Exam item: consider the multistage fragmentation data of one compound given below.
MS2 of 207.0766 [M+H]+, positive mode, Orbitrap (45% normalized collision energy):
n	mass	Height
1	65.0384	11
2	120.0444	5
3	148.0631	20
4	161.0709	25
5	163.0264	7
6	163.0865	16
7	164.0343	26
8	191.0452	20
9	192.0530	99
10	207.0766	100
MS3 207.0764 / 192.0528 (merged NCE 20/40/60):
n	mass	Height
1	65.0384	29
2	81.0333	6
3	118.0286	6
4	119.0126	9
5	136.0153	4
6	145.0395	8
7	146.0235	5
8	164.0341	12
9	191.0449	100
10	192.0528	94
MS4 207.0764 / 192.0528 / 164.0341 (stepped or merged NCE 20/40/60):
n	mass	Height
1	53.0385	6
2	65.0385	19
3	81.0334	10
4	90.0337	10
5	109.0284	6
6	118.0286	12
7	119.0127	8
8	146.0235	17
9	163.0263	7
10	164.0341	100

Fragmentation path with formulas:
C10H11N2O3+, minus CH3 gives C9H8N2O3+, minus CH2N gives C8H6NO3+
Proposed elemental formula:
C10H10N2O3
Structure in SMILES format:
CN(C)c1nc2cc(C(=O)O)ccc2o1
